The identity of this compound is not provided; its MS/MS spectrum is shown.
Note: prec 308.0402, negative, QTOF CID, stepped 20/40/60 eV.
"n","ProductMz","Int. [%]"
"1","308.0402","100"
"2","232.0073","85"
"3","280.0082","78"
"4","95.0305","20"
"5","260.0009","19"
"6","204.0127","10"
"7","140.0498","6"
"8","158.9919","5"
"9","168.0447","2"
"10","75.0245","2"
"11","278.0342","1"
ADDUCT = [M-H]-
FORMULA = C14H12FNO4S
GROUPS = aniline nitrogen; sulfonamide; benzene ring; aryl fluoride
SMILES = O=S(=O)(Nc1ccc2c(c1)OCCO2)c1ccccc1F
NAME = N-(2,3-dihydro-1,4-benzodioxin-6-yl)-2-fluorobenzene-1-sulfonamide
